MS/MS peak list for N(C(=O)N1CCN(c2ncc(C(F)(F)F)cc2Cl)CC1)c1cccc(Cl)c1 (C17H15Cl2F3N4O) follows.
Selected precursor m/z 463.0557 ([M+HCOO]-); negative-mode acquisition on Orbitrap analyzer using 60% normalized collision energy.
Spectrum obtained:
264.051:100 194.993:95 146.938:26
